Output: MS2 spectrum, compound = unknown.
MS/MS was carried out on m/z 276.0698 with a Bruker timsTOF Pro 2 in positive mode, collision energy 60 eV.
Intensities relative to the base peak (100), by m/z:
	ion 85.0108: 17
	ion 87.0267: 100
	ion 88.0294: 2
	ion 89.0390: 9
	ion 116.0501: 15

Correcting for [M+H]+, the parent compound comes out at 276.0698 - 1.0073 = 275.0625 Da.
Considering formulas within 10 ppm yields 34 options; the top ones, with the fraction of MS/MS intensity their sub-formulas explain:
C14H13NO3S +3.3 ppm, 100%
C12H15F2NS2 +4.1 ppm, 100%
C12H10FN5S -5.7 ppm, 100%
Equally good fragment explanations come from C14H13NO3S and C12H15F2NS2. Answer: C14H13NO3S, with +3.3 ppm error and RDBE 9.
The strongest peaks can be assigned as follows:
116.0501 C8H6N+, loss of C6H8O3S
87.0267 C4H7S+, loss of C10H7NO3
85.0108 C4H5S+, loss of C10H9NO3
Rough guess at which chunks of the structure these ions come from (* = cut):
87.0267 *C1CCSC1
85.0108 *C1CCSC1
Taken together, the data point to O=C(OC1CCSC1)c1coc(-c2ccccc2)n1 (C14H13NO3S).
